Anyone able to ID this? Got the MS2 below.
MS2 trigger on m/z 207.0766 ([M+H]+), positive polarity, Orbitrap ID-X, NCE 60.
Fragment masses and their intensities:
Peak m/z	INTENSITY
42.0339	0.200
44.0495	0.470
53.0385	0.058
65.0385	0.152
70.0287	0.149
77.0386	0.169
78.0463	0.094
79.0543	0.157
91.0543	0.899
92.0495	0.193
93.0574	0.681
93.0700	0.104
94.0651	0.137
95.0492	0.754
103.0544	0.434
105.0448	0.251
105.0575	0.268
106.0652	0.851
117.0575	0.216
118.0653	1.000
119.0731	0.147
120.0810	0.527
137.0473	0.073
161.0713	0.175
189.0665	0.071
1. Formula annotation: C10H10N2O3
2. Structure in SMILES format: O=C(O)c1ccc(N2CCNC2=O)cc1
